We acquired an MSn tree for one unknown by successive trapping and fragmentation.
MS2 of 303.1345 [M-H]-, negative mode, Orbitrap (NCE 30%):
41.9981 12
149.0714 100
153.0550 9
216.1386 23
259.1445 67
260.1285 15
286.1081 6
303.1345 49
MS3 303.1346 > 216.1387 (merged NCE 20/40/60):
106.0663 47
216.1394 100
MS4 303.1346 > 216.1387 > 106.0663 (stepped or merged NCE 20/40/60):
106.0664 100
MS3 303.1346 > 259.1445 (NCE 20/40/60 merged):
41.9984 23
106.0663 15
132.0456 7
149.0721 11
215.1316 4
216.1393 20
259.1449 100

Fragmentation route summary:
C16H19N2O4- -(C2HNO3)-> C14H18NO- -(C7H10O)-> C7H8N-
C16H19N2O4- -(CO2)-> C15H19N2O2-
Which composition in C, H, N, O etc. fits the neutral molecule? C16H20N2O4
Connectivity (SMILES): O=C(O)C1CCCC(C(=O)Nc2ccc(CC(N)=O)cc2)C1
